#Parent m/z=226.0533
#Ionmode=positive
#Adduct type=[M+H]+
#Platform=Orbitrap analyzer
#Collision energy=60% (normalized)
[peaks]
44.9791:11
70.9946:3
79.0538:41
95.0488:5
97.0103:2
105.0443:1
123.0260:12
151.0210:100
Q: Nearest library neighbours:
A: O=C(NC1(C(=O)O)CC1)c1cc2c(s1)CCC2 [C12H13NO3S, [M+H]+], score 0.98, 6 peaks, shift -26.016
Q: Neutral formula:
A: C10H11NO3S
Q: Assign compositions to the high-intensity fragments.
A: 151.0210 C8H7OS+, 123.0260 C7H7S+
Q: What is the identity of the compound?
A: 2-{4H,5H,6H-cyclopenta[b]thiophen-2-ylformamido}acetic acid
Q: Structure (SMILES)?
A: O=C(O)CNC(=O)c1cc2c(s1)CCC2
